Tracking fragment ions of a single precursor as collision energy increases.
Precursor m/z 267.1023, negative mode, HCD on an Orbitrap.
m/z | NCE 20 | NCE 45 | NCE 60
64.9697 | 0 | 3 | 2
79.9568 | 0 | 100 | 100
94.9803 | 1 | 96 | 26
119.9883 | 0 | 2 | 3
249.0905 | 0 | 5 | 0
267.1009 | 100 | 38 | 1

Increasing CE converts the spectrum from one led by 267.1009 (C9H19N2O5S-) to one led by 79.9568 (O3S-).
Question: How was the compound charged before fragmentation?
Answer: [M-H]-
Question: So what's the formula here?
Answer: C9H20N2O5S
Question: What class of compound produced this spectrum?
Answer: Organoheterocyclic compounds > Diazinanes > Piperazines
Question: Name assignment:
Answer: HEPPSO
Question: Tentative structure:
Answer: O=S(=O)(O)CC(O)CN1CCN(CCO)CC1
